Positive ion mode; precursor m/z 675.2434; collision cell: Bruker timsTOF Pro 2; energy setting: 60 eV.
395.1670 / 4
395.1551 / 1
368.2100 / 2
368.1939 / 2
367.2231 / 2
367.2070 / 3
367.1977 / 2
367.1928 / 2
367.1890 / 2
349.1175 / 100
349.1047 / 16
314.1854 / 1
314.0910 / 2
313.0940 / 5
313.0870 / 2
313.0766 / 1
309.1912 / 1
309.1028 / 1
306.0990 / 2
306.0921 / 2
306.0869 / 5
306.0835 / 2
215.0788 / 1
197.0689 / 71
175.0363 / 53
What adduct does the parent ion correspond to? [2M+Na]+. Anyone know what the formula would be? C18H18N2O4. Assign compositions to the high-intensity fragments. 313.0940 C18H14N2NaO2+; 197.0689 C10H10N2NaO+; 175.0363 C8H8NaO3+. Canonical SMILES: c1cc(NC(=O)C2CC=CCC2C(=O)O)cc2nc(C3CC3)oc12.
